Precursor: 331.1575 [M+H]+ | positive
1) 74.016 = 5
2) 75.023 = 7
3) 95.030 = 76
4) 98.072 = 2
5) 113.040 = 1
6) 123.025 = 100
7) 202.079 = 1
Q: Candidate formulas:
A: C13H27FO6S (-3.1 ppm), C17H19FN4O2 (+3.1 ppm), C17H28ClO2P (-4.0 ppm), C17H27FOS2 (+4.5 ppm), C15H27N2O2PS (-8.7 ppm); 49 CHNOPSFCl formulas within 10 ppm
Q: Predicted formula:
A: C17H19FN4O2
Q: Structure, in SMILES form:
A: Cn1ccc(NC(=O)C2CCCN(C(=O)c3ccc(F)cc3)C2)n1
Q: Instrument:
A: Bruker timsTOF Pro 2
Q: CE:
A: 60 eV
Q: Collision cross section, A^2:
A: 176.6
